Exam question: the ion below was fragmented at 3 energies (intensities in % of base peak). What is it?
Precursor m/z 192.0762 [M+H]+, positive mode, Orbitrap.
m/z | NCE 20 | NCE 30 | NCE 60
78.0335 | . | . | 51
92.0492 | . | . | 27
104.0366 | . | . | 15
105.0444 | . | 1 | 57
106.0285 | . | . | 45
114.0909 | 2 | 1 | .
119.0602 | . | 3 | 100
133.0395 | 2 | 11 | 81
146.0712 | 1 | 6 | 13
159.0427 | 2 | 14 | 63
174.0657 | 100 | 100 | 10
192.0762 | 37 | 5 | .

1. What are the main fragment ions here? 174.0657 C9H8N3O+; 159.0427 C8H5N3O+; 146.0712 C8H8N3+; 78.0335 C5H4N+
2. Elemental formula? C9H9N3O2
3. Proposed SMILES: Cn1cc(-c2c[nH]cc2C(=O)O)cn1
